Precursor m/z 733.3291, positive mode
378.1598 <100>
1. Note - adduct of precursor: [2M+Na]+
2. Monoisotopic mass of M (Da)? 355.1696
3. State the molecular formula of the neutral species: C20H22FN3O2
4. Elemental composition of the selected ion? C40H44F2N6NaO4+
5. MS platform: Bruker timsTOF Pro 2
6. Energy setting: 40 eV
7. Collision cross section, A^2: 266.8
